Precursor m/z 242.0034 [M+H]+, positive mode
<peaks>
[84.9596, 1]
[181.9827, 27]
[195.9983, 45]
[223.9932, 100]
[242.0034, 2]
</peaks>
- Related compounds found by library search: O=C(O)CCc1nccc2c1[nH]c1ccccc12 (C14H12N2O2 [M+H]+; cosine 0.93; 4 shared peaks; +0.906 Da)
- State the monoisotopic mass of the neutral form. 240.9964
- Formula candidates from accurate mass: C9H8NO3PS (-0.5 ppm), C10H8ClNO2S (-1.3 ppm), C8H2ClF2N5 (-2.3 ppm), C6H6F3N3S2 (+2.5 ppm), C6H6F2NO5P (+4.0 ppm); 11 CHNOPSFCl formulas within 5 ppm
- What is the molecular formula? C10H8ClNO2S
- Label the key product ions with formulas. 223.9932 C10H7ClNOS+, 195.9983 C9H7ClNS+, 181.9827 C8H5ClNS+
- What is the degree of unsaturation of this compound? 7
- 2D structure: O=C(O)CCc1nc2cc(Cl)ccc2s1
- MS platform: Orbitrap ID-X
- Collision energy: NCE 30
